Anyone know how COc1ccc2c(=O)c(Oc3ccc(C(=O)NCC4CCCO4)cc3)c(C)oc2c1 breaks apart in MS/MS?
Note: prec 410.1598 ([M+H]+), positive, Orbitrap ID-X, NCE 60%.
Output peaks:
BEGIN PEAKS
> 133.065[232]
> 159.044[124]
> 189.055[324]
> 210.067[183]
> 225.091[123]
> 238.062[351]
> 253.086[217]
> 264.078[210]
> 266.057[423]
> 280.073[110]
> 281.081[217]
> 309.076[1000]
END PEAKS
